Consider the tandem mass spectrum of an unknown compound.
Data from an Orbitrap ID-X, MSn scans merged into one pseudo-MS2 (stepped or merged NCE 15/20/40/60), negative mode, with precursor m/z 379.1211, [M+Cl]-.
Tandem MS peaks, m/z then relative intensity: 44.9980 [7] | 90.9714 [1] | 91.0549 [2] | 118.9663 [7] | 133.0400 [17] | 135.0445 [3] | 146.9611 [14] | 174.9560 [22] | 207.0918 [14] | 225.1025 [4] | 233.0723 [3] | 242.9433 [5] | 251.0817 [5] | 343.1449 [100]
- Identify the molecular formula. C22H20N2O2
- 2D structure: Cc1ccccc1C(=O)Nc1ccccc1NC(=O)c1ccccc1C
